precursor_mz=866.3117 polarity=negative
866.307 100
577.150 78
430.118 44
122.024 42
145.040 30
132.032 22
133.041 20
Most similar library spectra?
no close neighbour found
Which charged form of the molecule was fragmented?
[M-H]-
Which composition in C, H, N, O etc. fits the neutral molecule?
C45H50ClN7O7S
Can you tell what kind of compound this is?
Piperazines
Propose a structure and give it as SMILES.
CC1(C)CCC(CN2CCN(c3ccc(C(=O)NS(=O)(=O)c4ccc(NCC5CCOCC5)c([N+](=O)[O-])c4)c(Oc4cnc5[nH]ccc5c4)c3)CC2)=C(c2ccc(Cl)cc2)C1
Any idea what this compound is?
Venetoclax
MS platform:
Orbitrap ID-X
CE:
NCE 20/45/60 merged
